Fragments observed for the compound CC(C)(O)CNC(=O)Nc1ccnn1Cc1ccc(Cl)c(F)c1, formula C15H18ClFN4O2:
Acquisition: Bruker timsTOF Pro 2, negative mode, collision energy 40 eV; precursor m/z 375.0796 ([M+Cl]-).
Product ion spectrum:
81.0342 20, 81.0369 11, 94.0403 10, 128.9898 10, 183.0112 6, 224.0389 100
CCS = 184.8
